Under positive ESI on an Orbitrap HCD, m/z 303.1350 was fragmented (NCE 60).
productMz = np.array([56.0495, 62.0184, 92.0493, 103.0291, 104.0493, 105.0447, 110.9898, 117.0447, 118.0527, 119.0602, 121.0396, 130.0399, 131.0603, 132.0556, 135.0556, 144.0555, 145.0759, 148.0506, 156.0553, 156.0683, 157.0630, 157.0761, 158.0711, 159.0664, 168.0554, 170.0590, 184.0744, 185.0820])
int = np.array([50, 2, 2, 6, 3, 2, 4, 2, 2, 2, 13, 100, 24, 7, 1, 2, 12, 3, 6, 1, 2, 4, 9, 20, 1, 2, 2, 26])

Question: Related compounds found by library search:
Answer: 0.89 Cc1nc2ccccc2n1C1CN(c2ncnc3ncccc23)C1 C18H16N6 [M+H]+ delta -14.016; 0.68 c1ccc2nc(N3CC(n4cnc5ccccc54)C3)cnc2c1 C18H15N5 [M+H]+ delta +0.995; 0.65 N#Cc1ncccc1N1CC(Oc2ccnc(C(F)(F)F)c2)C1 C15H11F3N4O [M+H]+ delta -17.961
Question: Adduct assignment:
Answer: [M+H]+
Question: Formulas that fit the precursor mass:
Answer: C11H21F3N2O2S (+0.5 ppm), C17H14N6 (-0.9 ppm), C13H25ClF2OS (-1.8 ppm), C14H15FN6O (-4.7 ppm); 20 CHNOPSFCl formulas within 5 ppm
Question: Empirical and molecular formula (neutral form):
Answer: C17H14N6
Question: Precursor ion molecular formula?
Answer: C17H15N6+
Question: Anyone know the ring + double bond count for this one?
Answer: 14
Question: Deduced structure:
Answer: c1ccc2c(c1)ncn2C1CN(c2ncnc3cnccc23)C1
